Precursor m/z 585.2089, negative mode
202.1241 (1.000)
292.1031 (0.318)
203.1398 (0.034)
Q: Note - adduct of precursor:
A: [2M-H]-
Q: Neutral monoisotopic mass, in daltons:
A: 293.1086
Q: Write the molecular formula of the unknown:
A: C15H19NO3S
Q: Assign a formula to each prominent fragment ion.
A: 202.1241 C13H16NO-
Q: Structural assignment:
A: CC(C)(C)c1ccc(C(=O)N2CSCC2C(=O)O)cc1
Q: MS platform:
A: Bruker timsTOF Pro 2
Q: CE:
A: 40 eV
Q: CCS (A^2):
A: 233.7
